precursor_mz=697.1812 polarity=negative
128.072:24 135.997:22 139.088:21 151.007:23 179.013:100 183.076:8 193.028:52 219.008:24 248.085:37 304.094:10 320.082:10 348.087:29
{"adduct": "[2M-H]-", "formula": "C15H16ClN5O3", "rdbe": "10", "smiles": "c1(-c2ccc(Cl)cc2)nnn(CC(=O)N2CCCC(C(=O)O)C2)n1", "instrument": "Bruker timsTOF Pro 2", "collision_energy": "60 eV", "ccs": "254.5"}
